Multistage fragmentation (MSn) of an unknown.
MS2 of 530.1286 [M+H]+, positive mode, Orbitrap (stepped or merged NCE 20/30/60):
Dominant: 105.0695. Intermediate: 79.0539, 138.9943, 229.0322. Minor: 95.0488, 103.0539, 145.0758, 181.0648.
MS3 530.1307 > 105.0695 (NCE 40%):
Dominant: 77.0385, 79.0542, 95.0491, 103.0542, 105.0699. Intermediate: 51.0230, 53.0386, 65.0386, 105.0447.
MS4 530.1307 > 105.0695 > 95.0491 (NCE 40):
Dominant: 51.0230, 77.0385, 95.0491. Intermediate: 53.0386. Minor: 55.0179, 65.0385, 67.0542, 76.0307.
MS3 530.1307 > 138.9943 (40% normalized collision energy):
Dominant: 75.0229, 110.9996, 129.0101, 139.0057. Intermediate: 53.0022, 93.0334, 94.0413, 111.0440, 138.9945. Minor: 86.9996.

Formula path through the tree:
C29H25ClN3O3S+ -(C21H16ClN3O3S)-> C8H9+
C29H25ClN3O3S+ -(C22H21N3O2S)-> C7H4ClO+
Provide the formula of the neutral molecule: C29H24ClN3O3S. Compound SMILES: Cc1ccc(CN(Cc2ccc(-c3ccccc3S(=O)(=O)NC#N)cc2)C(=O)c2ccccc2Cl)cc1.
